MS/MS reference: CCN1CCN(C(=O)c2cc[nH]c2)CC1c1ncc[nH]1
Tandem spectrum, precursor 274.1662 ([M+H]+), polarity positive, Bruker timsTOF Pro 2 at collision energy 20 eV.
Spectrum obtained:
274.167	14.4
206.129	100.0
181.145	4.8
113.108	18.1
94.030	5.9
